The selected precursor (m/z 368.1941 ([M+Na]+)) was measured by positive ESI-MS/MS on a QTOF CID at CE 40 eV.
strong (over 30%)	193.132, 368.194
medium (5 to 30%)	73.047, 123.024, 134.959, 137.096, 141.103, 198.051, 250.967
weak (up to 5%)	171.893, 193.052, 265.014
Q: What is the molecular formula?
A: C19H27N3O3
Q: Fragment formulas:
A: 193.132 C9H18N2NaO+, 141.103 C7H13N2O+, 137.096 C9H13O+
Q: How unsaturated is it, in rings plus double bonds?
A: 8
Q: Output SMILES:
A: c1ccc2c(c1)C(NC(=O)N1CCN(CC3CCCO3)CC1)CCO2
